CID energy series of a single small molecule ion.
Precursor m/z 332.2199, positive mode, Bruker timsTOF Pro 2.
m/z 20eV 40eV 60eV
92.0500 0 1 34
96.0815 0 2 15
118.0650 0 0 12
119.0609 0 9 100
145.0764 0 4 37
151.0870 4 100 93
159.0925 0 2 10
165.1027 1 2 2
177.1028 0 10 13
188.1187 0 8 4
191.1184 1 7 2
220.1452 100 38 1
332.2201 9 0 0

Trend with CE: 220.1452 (C12H18N3O+) dominant early, 119.0609 (C7H7N2+) dominant late.
ADDUCT	[M+H]+
FRAGMENTS	220.1452 C12H18N3O+, 177.1028 C10H13N2O+, 159.0925 C10H11N2+, 151.0870 C8H11N2O+, 145.0764 C9H9N2+, 119.0609 C7H7N2+, 118.0650 C8H8N+, 96.0815 C6H10N+
FORMULA	C16H25N7O
SMILES	CCCn1nnnc1CN1CCCC(c2ccnc(COC)n2)C1
